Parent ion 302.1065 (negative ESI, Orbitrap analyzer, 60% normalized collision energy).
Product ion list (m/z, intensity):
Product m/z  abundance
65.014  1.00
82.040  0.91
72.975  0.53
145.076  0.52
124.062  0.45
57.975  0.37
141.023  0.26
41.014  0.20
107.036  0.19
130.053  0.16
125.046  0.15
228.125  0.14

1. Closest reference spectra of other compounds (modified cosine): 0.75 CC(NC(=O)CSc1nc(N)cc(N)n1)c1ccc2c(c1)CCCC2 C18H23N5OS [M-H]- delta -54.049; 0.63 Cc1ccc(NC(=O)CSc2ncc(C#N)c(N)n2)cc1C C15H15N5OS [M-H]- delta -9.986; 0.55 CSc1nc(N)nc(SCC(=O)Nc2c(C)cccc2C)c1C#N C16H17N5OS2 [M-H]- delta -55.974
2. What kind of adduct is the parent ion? [M-H]-
3. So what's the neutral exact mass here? 303.1154
4. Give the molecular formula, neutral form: C14H17N5OS
5. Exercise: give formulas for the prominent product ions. 141.023 C4H5N4S-, 72.975 C2HOS-, 57.975 CNS-
6. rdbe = 9
7. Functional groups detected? amide, thioether, benzene ring, pyrimidine
8. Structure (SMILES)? CC(NC(=O)CSc1nc(N)cc(N)n1)c1ccccc1
